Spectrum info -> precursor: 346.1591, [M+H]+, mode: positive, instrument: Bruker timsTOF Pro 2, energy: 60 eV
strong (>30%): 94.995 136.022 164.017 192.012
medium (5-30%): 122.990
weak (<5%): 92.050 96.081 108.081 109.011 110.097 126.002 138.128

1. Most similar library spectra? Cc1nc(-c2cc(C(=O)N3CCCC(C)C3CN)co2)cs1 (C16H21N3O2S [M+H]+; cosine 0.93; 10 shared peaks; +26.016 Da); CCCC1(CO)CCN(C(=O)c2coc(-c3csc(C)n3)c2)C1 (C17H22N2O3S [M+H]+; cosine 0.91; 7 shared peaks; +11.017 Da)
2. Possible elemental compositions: C18H23N3O2S (+2.1 ppm), C17H28ClNO2S (-3.2 ppm), C15H22ClF2N5 (-3.9 ppm), C10H27N5O4S2 (+4.0 ppm), C9H22F2N7O3P (+8.2 ppm); 59 CHNOPSFCl formulas within 10 ppm
3. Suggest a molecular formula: C18H23N3O2S
4. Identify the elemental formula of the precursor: C18H24N3O2S+
5. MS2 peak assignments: 192.012 C9H6NO2S+; 164.017 C8H6NOS+; 136.022 C7H6NS+
6. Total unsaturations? 9
7. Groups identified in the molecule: amide, tertiary amine, piperidine, pyrrolidine, furan, thiazole
8. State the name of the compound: 8-methyl-2-[5-(2-methyl-1,3-thiazol-4-yl)furan-3-carbonyl]-2,8-diazaspiro[4.5]decane
9. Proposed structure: n1c(-c2cc(C(=O)N3CCC4(CCN(C)CC4)C3)co2)csc1C
